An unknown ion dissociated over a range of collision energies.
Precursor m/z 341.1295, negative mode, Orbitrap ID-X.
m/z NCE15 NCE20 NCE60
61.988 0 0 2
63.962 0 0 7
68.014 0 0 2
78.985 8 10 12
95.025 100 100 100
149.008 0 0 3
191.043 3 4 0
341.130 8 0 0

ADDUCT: [M-H]-
FRAGMENTS: 95.025 C4H3N2O-, 78.985 CH3O2S-
FORMULA: C14H22N4O4S
SMILES: CN(CC(=O)NC1CCC(Oc2ncccn2)CC1)S(C)(=O)=O
